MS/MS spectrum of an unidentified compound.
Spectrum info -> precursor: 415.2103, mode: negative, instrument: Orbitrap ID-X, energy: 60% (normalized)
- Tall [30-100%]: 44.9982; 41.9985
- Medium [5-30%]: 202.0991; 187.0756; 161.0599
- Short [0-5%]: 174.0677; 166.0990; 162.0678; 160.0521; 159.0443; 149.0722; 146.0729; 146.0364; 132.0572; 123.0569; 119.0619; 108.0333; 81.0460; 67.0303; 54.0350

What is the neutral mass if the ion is [M+HCOO]-? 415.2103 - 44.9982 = 370.2121 Da.
Mass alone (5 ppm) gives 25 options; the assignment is C19H26N6O2, error +1.0 ppm, RDBE 10.
Peak-by-peak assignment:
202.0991 C11H12N3O-, loss of C9H15N3O3
146.0729 C8H8N3-, loss of C12H19N3O4
146.0364 C7H4N3O-, loss of C13H23N3O3
81.0460 C4H5N2-, loss of C16H22N4O4
41.9985 CNO-, loss of C19H27N5O3; cyanate
Which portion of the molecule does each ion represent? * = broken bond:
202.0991 *C1CC(=O)N(C2CC2)C1c1ccnn1C
146.0729 *C(c1ccnn1C)N(*)C1CC1
81.0460 *c1ccnn1C
Pretty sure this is Cc1nn(C)c(C)c1CC(=O)NC1CC(=O)N(C2CC2)C1c1ccnn1C - formula checks out as C19H26N6O2.
